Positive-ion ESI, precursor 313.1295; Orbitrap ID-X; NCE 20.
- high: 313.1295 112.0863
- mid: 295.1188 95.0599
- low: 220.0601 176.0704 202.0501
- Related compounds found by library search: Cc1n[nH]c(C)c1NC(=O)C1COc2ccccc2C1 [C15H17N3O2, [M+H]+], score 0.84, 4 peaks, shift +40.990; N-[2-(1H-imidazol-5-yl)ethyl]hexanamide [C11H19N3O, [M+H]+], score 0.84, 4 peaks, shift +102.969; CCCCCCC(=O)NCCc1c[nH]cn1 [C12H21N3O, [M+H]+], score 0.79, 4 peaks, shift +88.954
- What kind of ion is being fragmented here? [M+H]+
- Empirical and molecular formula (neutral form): C16H16N4O3
- Any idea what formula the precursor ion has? C16H17N4O3+
- Write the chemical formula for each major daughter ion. 295.1188 C16H15N4O2+, 112.0863 C5H10N3+, 95.0599 C5H7N2+
- Identify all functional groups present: amide, methoxy, benzene ring, pyridine, imidazole
- Candidate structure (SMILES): COc1ccc2c(=O)c(C(=O)NCCc3cnc[nH]3)c[nH]c2c1
